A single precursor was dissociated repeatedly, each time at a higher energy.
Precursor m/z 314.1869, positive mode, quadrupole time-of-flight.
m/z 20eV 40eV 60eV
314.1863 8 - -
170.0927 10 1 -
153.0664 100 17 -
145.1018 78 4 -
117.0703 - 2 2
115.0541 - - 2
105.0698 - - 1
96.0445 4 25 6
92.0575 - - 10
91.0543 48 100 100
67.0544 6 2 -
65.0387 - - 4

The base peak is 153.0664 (C7H9N2O2+) when the collision energy is low and 91.0543 (C7H7+) when it is high.
{"adduct": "[M+H]+", "fragments": "153.0664 C7H9N2O2+; 145.1018 C11H13+; 91.0543 C7H7+", "formula": "C18H23N3O2", "smiles": "Cn1cc(CNC(c2ccccc2)C2CCC2)c(=O)n(C)c1=O"}
